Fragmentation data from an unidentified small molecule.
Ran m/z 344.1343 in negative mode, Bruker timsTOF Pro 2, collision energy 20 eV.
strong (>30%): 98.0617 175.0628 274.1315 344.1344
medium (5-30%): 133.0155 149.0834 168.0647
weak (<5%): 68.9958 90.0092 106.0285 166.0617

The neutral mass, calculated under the [M-H]- assumption, is 344.1343 + 1.0073 = 345.1416 Da.
Even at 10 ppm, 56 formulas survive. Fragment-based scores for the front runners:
C14H18F3N5O2 +0.9 ppm, 100%
C15H23NO8 -2.3 ppm, 99%
C11H19N7O6 +5.5 ppm, 99%
No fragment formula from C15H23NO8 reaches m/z 68.9958, yet C14H18F3N5O2 explains it as CF3-.
The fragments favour C14H18F3N5O2 (+0.9 ppm; RDBE 7).
So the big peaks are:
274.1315 C13H16N5O2-, loss of CHF3
175.0628 C8H7N4O-, loss of C6H10F3NO
149.0834 C7H9N4-, loss of C7H8F3NO2
133.0155 C5HN4O-, loss of C9H16F3NO
98.0617 C5H8NO-, loss of C9H9F3N4O
Likely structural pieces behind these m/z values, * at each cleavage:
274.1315 *C1(O)CCN(C(=O)Nc2nn(C(C)C)cc2C#N)CC1
175.0628 *C(=O)Nc1nn(C(C)C)cc1C#N
149.0834 *Nc1nn(C(C)C)cc1C#N
133.0155 *C(=O)Nc1nn(*)cc1C#N
Our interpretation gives N-[4-cyano-1-(propan-2-yl)-1H-pyrazol-3-yl]-4-hydroxy-4-(trifluoromethyl)piperidine-1-carboxamide (C14H18F3N5O2): CC(C)n1cc(C#N)c(NC(=O)N2CCC(O)(C(F)(F)F)CC2)n1
